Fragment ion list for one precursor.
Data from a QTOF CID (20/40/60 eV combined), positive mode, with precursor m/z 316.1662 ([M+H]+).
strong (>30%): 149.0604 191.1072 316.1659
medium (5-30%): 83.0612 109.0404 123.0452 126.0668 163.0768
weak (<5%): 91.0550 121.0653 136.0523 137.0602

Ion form [M+H]+; neutral M computed as 316.1662 - 1.0073 = 315.1589.
Candidates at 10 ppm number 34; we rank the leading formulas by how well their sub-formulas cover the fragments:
C10H21N9OS -0.2 ppm, 100%
C14H22FN3O4 -1.6 ppm, 100%
C17H21N3O3 +2.0 ppm, 100%
Coverage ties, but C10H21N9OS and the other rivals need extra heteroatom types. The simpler C17H21N3O3 is right (+2.0 ppm; RDBE 9).
With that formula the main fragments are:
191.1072 C12H15O2+, loss of C5H7N3O
163.0768 C10H11O2+, loss of C7H11N3O
149.0604 C9H9O2+, loss of C8H13N3O
126.0668 C5H8N3O+, loss of C12H14O2
123.0452 C7H7O2+, loss of C10H15N3O
109.0404 C5H5N2O+, loss of C12H17NO2
83.0612 C4H7N2+, loss of C13H15NO3
Substructures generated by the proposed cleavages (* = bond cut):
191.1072 *C(c1ccc2c(c1)OCCO2)C(C)C
149.0604 *C(*)c1ccc2c(c1)OCCO2
126.0668 *NC(=O)c1cn[nH]c1C
109.0404 *C(=O)c1cn[nH]c1C
Record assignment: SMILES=Cc1[nH]ncc1C(=O)NC(c1ccc2c(c1)OCCO2)C(C)C; formula=C17H21N3O3
